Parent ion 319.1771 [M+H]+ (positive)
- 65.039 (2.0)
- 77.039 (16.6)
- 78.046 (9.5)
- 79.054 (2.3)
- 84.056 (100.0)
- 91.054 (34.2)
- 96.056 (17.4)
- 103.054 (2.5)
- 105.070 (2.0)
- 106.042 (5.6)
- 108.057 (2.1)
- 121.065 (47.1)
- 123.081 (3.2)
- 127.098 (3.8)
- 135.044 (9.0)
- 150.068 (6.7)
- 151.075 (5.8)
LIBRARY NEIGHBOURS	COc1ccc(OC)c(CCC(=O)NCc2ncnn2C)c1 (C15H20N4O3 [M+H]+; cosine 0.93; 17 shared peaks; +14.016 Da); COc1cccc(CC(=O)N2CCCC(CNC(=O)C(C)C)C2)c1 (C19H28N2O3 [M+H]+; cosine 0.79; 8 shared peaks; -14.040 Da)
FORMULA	C16H22N4O3
DIAGNOSTIC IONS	91.054 = benzyl/tropylium; 77.039 = phenyl
SMILES	O=C(CCc1cc(OC)ccc1OC)N(C)Cc1nc(C)n[nH]1
INSTRUMENT	Bruker timsTOF Pro 2
COLLISION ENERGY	60 eV
CCS	167.9
